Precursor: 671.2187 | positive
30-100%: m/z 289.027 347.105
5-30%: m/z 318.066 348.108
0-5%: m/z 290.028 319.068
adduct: [2M+Na]+
neutral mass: 324.1144
formula: C15H20N2O4S
precursor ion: C30H40N4NaO8S2+
instrument: Bruker timsTOF Pro 2
collision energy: 60 eV
ccs: 255.3
